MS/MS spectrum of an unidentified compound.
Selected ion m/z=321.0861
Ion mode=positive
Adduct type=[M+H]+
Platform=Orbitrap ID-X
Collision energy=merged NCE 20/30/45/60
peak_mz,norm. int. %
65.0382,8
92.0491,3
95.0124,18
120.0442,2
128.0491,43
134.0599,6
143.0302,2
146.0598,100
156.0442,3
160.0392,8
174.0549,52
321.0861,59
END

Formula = C18H12N2O4
Smiles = c1cccc2nc(C(=O)OCc3cc(-c4ccco4)on3)ccc12
